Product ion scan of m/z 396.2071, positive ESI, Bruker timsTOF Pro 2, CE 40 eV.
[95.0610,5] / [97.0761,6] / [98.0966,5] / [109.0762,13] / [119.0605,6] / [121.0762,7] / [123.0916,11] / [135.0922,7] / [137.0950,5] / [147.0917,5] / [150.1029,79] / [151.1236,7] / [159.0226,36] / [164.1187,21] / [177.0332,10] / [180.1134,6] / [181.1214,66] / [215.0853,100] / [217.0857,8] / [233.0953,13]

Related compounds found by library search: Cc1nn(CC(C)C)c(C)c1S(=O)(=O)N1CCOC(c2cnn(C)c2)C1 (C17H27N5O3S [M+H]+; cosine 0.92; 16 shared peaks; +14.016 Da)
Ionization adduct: [M+H]+
Formula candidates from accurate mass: C13H24F3N9O2 (-1.7 ppm), C18H29N5O3S (+1.8 ppm), C15H27F6N3O2 (-2.3 ppm), C16H31FN3O5P (+3.3 ppm); 62 CHNOPSFCl formulas within 10 ppm
Assigned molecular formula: C18H29N5O3S
Annotate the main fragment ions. 164.1187 C9H14N3+; 159.0226 C5H7N2O2S+; 151.1236 C9H15N2+; 150.1029 C8H12N3+; 135.0922 C8H11N2+; 123.0916 C7H11N2+; 121.0762 C7H9N2+; 109.0762 C6H9N2+
Tentative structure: C(C)n1cc(C2CN(S(=O)(=O)c3c(C)nn(CC(C)C)c3C)CCO2)cn1
Name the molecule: 4-{[3,5-dimethyl-1-(2-methylpropyl)-1H-pyrazol-4-yl]sulfonyl}-2-(1-ethyl-1H-pyrazol-4-yl)morpholine
